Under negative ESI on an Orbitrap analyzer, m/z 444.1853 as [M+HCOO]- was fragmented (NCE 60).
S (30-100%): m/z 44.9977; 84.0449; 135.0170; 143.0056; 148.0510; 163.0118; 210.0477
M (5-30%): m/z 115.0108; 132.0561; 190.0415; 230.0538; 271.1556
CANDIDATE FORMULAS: C16H29N7OS2 (-1.0 ppm), C15H28ClF6N3 (-1.2 ppm), C18H24F3N5O2 (-2.8 ppm), C16H26FN7O2S (+4.6 ppm); 38 CHNOPSFCl formulas within 5 ppm
FORMULA: C18H24F3N5O2
FRAGMENTS: 271.1556 C15H19N4O-; 148.0510 C7H6N3O-; 132.0561 C7H6N3-; 84.0449 C4H6NO-
SMILES: O=C(Nc1cn(CC(F)(F)F)nc1C1CC1)N1CCC(N2CCCC2=O)CC1
